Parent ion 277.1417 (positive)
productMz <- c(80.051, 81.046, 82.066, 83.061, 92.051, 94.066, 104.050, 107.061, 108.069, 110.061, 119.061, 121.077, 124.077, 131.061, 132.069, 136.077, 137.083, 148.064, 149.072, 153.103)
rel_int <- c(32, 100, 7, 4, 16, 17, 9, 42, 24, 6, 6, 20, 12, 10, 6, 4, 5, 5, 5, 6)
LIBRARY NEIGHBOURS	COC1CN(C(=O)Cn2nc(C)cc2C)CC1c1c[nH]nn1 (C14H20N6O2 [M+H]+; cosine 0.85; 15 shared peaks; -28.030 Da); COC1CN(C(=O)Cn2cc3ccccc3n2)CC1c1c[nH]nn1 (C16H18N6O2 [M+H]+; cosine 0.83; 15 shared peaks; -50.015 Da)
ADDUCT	[M+H]+
CANDIDATE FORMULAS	C9H17FN6O3 (-0.7 ppm), C12H16N6O2 (+3.4 ppm), C14H22F2OS (-5.5 ppm), C7H17ClN10 (+6.5 ppm), C17H18F2O (+6.7 ppm); 18 CHNOPSFCl formulas within 10 ppm
FORMULA	C12H16N6O2
FRAGMENTS	107.061 C6H7N2+, 81.046 C4H5N2+, 80.051 C5H6N+
SMILES	COC1CN(C(=O)Cn2cccn2)CC1c1c[nH]nn1
NAME	1-[(3S,4S)-3-methoxy-4-(1H-1,2,3-triazol-4-yl)pyrrolidin-1-yl]-2-(1H-pyrazol-1-yl)ethan-1-one
INSTRUMENT	Bruker timsTOF Pro 2
COLLISION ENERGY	40 eV
CCS	158.6
